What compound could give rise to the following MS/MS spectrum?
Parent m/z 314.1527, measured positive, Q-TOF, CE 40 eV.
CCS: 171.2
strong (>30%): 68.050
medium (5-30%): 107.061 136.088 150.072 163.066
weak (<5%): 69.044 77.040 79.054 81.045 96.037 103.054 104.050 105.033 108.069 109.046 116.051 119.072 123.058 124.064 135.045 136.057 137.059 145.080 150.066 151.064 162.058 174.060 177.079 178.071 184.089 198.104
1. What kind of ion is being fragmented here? [M+H]+
2. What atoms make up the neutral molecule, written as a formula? C15H16FN7
3. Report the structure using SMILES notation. Cc1ccc(F)c(-n2nnnc2CN2CC(n3cccn3)C2)c1
